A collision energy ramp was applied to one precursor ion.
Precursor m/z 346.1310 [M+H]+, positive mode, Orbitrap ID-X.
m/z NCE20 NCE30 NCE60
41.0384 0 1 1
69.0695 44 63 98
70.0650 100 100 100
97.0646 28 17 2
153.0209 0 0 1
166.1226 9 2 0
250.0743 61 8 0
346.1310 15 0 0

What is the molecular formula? C18H20ClN3O2
Identified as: 3-(3-CHLOROPHENYL)-5-(1-CYCLOPENTANECARBONYLPYRROLIDIN-2-YL)-1,2,4-OXADIAZOLE
Assigned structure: O=C(C1CCCC1)N1CCCC1c1nc(-c2cccc(Cl)c2)no1
